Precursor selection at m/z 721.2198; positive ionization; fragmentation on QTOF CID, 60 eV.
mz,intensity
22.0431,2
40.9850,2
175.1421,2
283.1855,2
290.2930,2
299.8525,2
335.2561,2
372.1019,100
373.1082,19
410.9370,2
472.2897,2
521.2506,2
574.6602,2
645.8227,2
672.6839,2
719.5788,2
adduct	[2M+Na]+
formula	C18H20FNO3S
rdbe	9
groups	amide; sulfone; benzene ring; aryl fluoride
smiles	CC(C)(CNC(=O)c1cccc(S(C)(=O)=O)c1)c1ccccc1F
